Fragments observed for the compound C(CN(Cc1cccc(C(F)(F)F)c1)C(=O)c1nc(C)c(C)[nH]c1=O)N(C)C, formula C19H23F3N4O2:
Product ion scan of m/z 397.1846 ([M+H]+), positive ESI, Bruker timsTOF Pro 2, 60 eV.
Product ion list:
#1 109.046;15
#2 119.030;2
#3 123.056;4
#4 139.036;3
#5 159.042;100
#6 165.090;3
